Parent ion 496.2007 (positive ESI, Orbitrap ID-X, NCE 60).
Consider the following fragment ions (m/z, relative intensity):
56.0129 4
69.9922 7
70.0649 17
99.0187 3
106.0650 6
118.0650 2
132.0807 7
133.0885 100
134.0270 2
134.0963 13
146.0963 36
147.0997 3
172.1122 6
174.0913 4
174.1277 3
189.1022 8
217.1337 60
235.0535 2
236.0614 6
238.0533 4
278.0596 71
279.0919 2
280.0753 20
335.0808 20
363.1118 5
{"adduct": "[M+H]+", "formula": "C25H29N5O4S", "groups": "amide, aniline nitrogen, sulfonamide, benzene ring, pyrrolidine", "smiles": "O=C(NCCCN1CCCc2ccccc21)c1nnc(-c2ccc(S(=O)(=O)N3CCCC3)cc2)o1"}
